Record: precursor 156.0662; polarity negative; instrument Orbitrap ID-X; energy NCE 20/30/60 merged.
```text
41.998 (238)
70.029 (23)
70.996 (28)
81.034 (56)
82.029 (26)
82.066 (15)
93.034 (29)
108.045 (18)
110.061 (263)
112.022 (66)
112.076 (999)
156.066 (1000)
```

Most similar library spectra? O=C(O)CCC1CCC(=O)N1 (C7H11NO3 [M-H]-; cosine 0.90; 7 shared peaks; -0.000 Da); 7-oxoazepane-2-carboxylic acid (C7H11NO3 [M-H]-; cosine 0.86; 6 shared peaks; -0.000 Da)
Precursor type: [M-H]-
Write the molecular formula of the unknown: C7H11NO3
Which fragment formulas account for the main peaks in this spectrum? 112.076 C6H10NO-, 110.061 C6H8NO-, 81.034 C5H5O-, 41.998 CNO-
Characteristic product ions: 41.998 = cyanate
Compound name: 2-(6-oxopiperidin-3-yl)acetic acid
Identify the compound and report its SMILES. C1CC(=O)NCC1CC(=O)O
